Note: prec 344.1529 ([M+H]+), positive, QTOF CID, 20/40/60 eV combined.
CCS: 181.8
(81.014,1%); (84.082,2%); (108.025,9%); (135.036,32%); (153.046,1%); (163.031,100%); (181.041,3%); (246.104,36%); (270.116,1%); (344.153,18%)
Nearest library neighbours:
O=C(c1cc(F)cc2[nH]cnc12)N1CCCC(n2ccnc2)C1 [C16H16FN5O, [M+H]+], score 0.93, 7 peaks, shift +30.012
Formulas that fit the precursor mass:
C12H21F4N5S (+0.7 ppm), C17H18FN5O2 (+3.4 ppm), C14H28ClFNO3P (-6.7 ppm); 49 CHNOPSFCl formulas within 10 ppm
Provide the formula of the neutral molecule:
C17H18FN5O2
Which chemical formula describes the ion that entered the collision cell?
C17H19FN5O2+
What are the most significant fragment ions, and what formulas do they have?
246.104 C13H13FN3O+; 163.031 C8H4FN2O+; 135.036 C7H4FN2+
Precursor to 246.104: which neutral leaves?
C4H6N2O
Identify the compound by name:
4-[2-(5-ethyl-1,2,4-oxadiazol-3-yl)piperidine-1-carbonyl]-6-fluoro-1H-1,3-benzodiazole
What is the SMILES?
CCc1nc(C2CCCCN2C(=O)c2cc(F)cc3[nH]cnc23)no1
